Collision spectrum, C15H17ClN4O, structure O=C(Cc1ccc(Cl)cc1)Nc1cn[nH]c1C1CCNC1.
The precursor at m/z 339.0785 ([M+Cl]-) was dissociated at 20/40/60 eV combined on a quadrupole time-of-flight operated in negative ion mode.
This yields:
303.102 ... 100 "C15H16ClN4O-"
177.080 ... 21
134.038 ... 10
CCS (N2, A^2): 180.9
